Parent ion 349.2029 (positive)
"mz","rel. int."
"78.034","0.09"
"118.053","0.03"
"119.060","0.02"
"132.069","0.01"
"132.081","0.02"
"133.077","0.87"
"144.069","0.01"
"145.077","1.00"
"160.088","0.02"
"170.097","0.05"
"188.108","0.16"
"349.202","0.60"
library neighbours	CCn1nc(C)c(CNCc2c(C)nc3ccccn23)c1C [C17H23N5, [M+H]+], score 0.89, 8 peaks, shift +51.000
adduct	[M+H]+
formula	C21H24N4O
groups	lactam; secondary amine; benzene ring; pyridine; imidazole
smiles	Cc1nc2ccccn2c1CNC(C)c1cccc(N2CCCC2=O)c1
instrument	Bruker timsTOF Pro 2
collision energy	stepped 20/40/60 eV
ccs	173.7
